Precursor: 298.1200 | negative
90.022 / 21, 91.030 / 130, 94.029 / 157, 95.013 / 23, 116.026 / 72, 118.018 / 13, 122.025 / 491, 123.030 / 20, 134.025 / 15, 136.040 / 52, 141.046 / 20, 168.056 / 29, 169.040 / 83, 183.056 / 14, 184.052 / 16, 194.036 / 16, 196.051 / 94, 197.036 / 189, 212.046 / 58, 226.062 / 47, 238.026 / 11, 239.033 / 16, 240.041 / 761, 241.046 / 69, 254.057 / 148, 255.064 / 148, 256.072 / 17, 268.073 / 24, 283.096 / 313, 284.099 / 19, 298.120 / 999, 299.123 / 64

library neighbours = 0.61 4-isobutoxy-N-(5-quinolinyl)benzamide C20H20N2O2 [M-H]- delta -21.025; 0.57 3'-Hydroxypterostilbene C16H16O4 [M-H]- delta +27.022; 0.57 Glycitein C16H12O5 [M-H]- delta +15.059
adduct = [M-H]-
candidate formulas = C16H17N3O3 (+1.0 ppm), C9H17N9OS (-1.3 ppm), C8H21N5O5S (+3.1 ppm), C11H17F4N3O2 (+5.3 ppm); 32 CHNOPSFCl formulas within 10 ppm
formula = C16H17N3O3
neutral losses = CH3 (a methyl radical) to 283.096
groups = amide; methoxy; nitrile; benzene ring
smiles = COc1ccc(NC(=O)c2cc(C#N)c[nH]2)cc1OC(C)C
name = 4-cyano-N-[4-methoxy-3-(propan-2-yloxy)phenyl]-1H-pyrrole-2-carboxamide
instrument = Bruker timsTOF Pro 2
collision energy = 20/40/60 eV combined
ccs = 178.0
